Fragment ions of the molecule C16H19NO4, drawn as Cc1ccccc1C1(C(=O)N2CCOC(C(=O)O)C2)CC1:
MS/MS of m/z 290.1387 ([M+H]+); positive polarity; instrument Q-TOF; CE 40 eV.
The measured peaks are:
STRONG (over 30%) | 91.0553 [C7H7+],131.0863 [C10H11+]
MEDIUM (5 to 30%) | 116.0632 [C9H8+],129.0705 [C10H9+]
WEAK (up to 5%) | 86.0609 [C4H8NO+],115.0547 [C9H7+],262.1433 [C15H20NO3+]
